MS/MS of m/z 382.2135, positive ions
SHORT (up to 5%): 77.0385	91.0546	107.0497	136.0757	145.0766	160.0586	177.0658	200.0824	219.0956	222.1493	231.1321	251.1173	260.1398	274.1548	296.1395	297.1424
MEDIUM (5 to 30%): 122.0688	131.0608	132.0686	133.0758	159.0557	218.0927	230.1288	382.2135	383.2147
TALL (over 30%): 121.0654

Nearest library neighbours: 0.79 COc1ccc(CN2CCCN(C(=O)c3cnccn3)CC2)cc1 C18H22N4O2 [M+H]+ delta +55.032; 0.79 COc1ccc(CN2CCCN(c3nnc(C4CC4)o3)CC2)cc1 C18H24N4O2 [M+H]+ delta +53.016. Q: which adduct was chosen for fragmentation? [M+H]+. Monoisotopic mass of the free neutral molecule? 381.2052. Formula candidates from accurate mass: C22H27N3O3 (+2.6 ppm), C12H25F2N9O3 (+3.6 ppm), C17H27F4N3O2 (+6.0 ppm); 49 CHNOPSFCl formulas within 10 ppm. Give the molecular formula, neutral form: C22H27N3O3. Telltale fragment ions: 121.0654 = methoxybenzyl. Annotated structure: COc1ccc(CN(C(=O)Cc2c[nH]c3ncccc23)C(CO)C(C)C)cc1. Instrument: Bruker timsTOF Pro 2. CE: 40 eV. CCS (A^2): 195.5.
